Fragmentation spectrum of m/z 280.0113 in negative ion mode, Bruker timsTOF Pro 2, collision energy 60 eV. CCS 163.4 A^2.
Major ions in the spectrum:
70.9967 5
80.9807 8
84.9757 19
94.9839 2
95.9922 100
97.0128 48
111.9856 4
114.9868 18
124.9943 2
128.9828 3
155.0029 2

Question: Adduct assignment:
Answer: [M-H]-
Question: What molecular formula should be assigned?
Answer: C12H11NO3S2
Question: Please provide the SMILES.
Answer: c1scc(C)c1C(=O)Nc1cc(C(=O)OC)cs1
